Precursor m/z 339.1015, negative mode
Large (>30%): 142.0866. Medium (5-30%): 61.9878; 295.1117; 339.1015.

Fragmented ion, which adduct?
[M-H]-
Which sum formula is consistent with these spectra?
C15H20N2O5S
Annotate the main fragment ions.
295.1117 C14H19N2O3S-; 142.0866 C7H12NO2-
What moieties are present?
carboxylic acid; sulfone; urea; benzene ring; piperidine
Annotated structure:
CS(=O)(=O)c1ccc(NC(=O)N2CCCC(CC(=O)O)C2)cc1
Which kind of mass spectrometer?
Orbitrap ID-X
Collision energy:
NCE 15/20/60 merged
